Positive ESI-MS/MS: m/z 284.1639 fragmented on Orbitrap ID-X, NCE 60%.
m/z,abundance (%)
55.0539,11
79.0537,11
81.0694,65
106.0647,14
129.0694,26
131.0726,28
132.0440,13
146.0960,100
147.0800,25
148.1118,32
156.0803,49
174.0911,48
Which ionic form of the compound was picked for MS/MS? [M+H-H2O]+
Molecule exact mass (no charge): 301.1678
Which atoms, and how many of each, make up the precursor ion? C18H22NO2+
Propose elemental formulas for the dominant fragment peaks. 156.0803 C11H10N+, 146.0960 C10H12N+, 81.0694 C6H9+
Can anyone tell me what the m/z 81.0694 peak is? C6H9+
What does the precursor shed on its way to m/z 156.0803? C7H12O2
Write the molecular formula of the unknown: C18H23NO3
What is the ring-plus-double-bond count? 8
Functional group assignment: carboxylic acid, amide, benzene ring
Annotation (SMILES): O=C(O)C1CCCCC1C(=O)Nc1cccc2c1CCCC2
Name: 2-(5,6,7,8-tetrahydronaphthalen-1-ylcarbamoyl)cyclohexanecarboxylic acid
